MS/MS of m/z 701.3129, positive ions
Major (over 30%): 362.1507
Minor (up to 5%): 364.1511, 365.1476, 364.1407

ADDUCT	[2M+Na]+
NEUTRAL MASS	339.1617
FORMULA	C16H25N3O3S
INSTRUMENT	Bruker timsTOF Pro 2
COLLISION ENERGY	40 eV
CCS	265.4
